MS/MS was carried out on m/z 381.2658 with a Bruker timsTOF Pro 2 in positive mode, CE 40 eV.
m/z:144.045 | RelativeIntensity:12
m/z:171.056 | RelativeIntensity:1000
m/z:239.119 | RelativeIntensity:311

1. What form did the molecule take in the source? [M+H]+
2. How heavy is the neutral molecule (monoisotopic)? 380.2576
3. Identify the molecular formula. C23H32N4O
4. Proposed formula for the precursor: C23H33N4O+
5. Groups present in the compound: amide, tertiary amine, benzene ring, pyrrolidine, pyrazole
6. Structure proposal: C1(N(CC)CC)CCN(C(=O)c2cnn(C3CCCC3)c2-c2ccccc2)C1
